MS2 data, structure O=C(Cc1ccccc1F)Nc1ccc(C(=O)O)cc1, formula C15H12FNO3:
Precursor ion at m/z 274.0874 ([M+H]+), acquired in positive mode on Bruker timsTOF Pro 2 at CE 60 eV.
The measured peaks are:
big peaks (30-100%) at m/z 77.0388 [C6H5+] / 109.0451 [C7H6F+].
mid-size peaks (5-30%) at m/z 83.0295 / 94.0652 [C6H8N+].
small peaks (0-5%) at m/z 89.0387 [C7H5+] / 93.0570 [C6H7N+].
Collision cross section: 163.6
